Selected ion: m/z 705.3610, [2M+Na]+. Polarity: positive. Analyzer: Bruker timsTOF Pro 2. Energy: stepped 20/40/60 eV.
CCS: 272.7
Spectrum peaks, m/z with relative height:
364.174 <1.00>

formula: C18H23N5O2
fragments: 364.174 C18H23N5NaO2+
rdbe: 10
